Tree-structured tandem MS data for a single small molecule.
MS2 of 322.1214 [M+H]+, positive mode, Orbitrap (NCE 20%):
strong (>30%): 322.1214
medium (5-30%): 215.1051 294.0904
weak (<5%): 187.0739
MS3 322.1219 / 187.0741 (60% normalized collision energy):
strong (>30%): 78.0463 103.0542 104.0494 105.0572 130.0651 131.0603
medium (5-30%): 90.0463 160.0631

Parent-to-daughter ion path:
C15H20N3O3S+, minus C5H11O2S gives C10H9N3O+
Q: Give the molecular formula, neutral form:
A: C15H19N3O3S
Q: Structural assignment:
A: c1cc(OCC)nnc1-c1cccc(NS(=O)(=O)CCC)c1
Q: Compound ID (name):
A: N-[3-(6-ethoxypyridazin-3-yl)phenyl]propane-1-sulfonamide
